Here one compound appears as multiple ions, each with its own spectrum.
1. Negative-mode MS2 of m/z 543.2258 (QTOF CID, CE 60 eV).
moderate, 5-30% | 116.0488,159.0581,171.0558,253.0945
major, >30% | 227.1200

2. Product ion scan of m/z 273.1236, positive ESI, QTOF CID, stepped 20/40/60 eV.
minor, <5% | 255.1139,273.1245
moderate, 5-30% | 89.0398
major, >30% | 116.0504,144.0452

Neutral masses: 272.1165 from 543.2258 as [2M-H]-, 272.1163 from 273.1236 as [M+H]+.
Question: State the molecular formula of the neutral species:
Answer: C15H16N2O3
Question: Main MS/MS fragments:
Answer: from the [2M-H]- precursor, 227.1200 C14H15N2O-; 171.0558 C10H7N2O-; 159.0581 C9H7N2O-; 116.0488 C8H6N-
Question: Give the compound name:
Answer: 2-[1-(1H-indole-5-carbonyl)pyrrolidin-2-yl]acetic acid
Question: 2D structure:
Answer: c12cc[nH]c1ccc(C(=O)N1CCCC1CC(=O)O)c2
